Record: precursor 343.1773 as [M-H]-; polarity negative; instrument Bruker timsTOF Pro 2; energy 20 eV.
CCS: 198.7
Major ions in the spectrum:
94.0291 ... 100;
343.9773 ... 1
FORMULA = C18H24N4O3
SMILES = C1(OC)CC(COc2cccnc2)N(C(=O)c2cc(C(C)C)[nH]n2)C1
